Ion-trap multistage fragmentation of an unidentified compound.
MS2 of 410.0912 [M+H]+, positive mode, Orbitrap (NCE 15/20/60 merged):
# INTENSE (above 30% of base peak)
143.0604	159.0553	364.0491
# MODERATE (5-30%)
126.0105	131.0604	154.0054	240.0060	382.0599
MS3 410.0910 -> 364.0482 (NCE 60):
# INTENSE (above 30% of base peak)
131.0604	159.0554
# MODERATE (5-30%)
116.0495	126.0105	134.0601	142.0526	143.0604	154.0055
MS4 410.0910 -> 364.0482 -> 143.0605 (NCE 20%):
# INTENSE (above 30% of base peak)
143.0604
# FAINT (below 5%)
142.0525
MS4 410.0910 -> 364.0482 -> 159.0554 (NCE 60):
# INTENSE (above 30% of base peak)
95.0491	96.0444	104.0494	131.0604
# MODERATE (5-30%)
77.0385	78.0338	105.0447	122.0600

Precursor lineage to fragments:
C21H17ClN3O4+ -(C2H6O)-> C19H11ClN3O3+
Which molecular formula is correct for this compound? C21H16ClN3O4
Give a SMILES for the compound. CCOC(=O)c1c(Nc2ccccc2Cl)oc(C=C2C=Nc3ncccc32)c1O
What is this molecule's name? Cdc7-IN-1
